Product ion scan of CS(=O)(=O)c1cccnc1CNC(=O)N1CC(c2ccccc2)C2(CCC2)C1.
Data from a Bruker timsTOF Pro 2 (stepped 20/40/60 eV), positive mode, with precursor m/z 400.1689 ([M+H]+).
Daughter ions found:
91.055 19 C7H7+
95.050 5 C6H7O+
108.045 6 C6H6NO+
115.055 3 C9H7+
117.071 3 C9H9+
128.058 8
129.071 22 C10H9+
143.087 4 C11H11+
157.102 9 C12H13+
170.028 59 C7H8NO2S+
171.118 3 C13H15+
188.145 76 C13H18N+
213.034 100
214.124 6 C14H16NO+
400.170 71 C21H26N3O3S+
CCS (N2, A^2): 199.5
